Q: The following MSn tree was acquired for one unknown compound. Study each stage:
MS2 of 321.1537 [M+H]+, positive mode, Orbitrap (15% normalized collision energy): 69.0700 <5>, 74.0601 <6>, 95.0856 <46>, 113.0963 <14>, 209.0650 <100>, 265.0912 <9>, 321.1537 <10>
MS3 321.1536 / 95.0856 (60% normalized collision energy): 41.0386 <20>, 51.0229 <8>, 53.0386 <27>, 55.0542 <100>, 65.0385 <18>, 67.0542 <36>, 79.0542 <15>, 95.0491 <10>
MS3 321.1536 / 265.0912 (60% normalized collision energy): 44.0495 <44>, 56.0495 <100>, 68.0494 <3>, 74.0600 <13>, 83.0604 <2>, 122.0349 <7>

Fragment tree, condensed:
C13H20F3N4O2+, minus C6H9F3N4O2 gives C7H11+
C13H20F3N4O2+, minus C4H8 gives C9H12F3N4O2+
formula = C13H19F3N4O2
smiles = CC1(C)CC(NC(=O)Nc2cnn(CC(F)(F)F)c2)CCO1
